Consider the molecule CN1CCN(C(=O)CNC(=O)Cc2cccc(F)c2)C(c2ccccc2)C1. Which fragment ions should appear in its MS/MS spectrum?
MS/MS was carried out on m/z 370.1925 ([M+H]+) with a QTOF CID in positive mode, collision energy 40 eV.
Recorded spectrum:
+++ > 30 %	101.071 [C4H9N2O+],134.097 [C9H12N+],177.139 [C11H17N2+]
++ 5–30 %	72.045 [C3H6NO+],85.053 [C4H7NO+],109.045 [C7H6F+],119.073 [C8H9N+],160.113,219.093 [C12H12FN2O+],237.104 [C12H14FN2O2+]
+ ≤ 5 %	105.070 [C8H9+],251.120 [C13H16FN2O2+]
